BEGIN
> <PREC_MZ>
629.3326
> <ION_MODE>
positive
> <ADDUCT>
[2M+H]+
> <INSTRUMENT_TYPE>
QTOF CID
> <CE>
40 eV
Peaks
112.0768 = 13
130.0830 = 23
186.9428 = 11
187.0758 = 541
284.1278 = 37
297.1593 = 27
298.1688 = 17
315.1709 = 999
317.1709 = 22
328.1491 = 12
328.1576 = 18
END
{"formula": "C18H22N2O3", "fragments": "315.1709 C18H23N2O3+; 284.1278 C17H18NO3+; 187.0758 C12H11O2+", "name": "N-(1-methyl-6-oxopiperidin-3-yl)-5-(propan-2-yl)-1-benzofuran-3-carboxamide", "smiles": "CC(C)c1ccc2occ(C(=O)NC3CCC(=O)N(C)C3)c2c1"}
